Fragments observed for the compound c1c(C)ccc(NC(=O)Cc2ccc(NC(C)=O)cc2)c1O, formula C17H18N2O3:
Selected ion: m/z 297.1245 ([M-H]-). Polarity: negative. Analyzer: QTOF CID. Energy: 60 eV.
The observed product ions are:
131.038 (18, C8H5NO-), 122.062 (100, C7H8NO-), 121.054 (54, C7H7NO-), 120.045 (3, C7H6NO-), 107.037 (16, C6H5NO-), 103.042 (8, C7H5N-)
CCS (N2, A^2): 178.4
